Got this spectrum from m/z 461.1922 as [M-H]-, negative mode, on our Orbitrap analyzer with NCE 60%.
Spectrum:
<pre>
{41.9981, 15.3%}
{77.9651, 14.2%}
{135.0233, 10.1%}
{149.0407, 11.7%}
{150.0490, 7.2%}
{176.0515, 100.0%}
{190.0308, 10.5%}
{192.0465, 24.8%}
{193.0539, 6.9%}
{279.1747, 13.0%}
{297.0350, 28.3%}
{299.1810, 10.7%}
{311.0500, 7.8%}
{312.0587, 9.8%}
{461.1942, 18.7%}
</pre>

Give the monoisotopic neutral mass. 462.1989. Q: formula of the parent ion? C24H30FN2O4S-. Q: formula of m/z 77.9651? NO2S-. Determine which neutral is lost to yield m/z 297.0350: C12H20. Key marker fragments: 41.9981 = cyanate. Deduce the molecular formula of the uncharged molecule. C24H31FN2O4S. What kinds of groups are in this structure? amide; sulfonamide; benzene ring; aryl fluoride. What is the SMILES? O=C(NS(=O)(=O)N1CCC1)c1cc(C2CC2)c(OCC23CC4CC(CC(C4)C2)C3)cc1F.
